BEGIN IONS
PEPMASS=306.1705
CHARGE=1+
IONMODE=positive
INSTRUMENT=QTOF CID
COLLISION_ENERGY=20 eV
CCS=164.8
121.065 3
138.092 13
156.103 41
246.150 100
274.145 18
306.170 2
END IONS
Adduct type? [M+H]+. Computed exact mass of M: 305.1627. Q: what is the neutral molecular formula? C17H23NO4. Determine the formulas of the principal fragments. 274.145 C16H20NO3+; 246.150 C15H20NO2+; 156.103 C8H14NO2+. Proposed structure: COC(C(=O)N1CCCCC1CCC(=O)O)c1ccccc1.
